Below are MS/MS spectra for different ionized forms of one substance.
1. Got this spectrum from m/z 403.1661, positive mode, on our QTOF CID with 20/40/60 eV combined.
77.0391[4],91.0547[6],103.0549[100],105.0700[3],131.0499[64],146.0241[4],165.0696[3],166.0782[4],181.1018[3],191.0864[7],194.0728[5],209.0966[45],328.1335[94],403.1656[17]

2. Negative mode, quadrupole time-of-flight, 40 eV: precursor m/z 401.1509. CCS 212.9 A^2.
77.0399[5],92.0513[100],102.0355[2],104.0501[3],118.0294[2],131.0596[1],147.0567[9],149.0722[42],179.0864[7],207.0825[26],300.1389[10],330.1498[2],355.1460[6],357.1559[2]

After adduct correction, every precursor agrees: 402.1588 from 403.1661 as [M+H]+, 402.1582 from 401.1509 as [M-H]-.
Identify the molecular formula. C24H22N2O4
Product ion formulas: from the [M+H]+ precursor, 328.1335 C22H18NO2+, 209.0966 C15H13O+, 191.0864 C15H11+, 131.0499 C9H7O+, 103.0549 C8H7+
What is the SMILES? O=C(O)CNC(=O)c1ccc(NC(=O)c2ccccc2CCc2ccccc2)cc1
